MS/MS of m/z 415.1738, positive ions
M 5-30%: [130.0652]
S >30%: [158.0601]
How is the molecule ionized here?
[M+H]+
Neutral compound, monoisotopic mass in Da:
414.1667
Formula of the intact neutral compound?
C22H21F3N4O
State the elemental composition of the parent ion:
C22H22F3N4O+
Fragmentation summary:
158.0601 C10H8NO+; 130.0652 C9H8N+
Predicted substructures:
amide, benzene ring, pyridine, indole, pyrrolidine, trifluoromethyl
Predicted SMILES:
Cn1cc(C(=O)N2CC3CN(c4ccc(C(F)(F)F)cn4)CC3C2)c2ccccc21
MS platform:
Orbitrap ID-X
Collision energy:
60% (normalized)
